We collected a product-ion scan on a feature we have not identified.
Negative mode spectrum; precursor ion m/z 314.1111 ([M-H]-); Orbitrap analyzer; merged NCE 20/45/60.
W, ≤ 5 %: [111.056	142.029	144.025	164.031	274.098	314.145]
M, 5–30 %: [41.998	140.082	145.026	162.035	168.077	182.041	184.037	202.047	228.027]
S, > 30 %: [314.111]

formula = C14H16F3N3O2
smiles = O=C(CNC(=O)c1cccc(C(F)(F)F)c1)NC1CCNC1
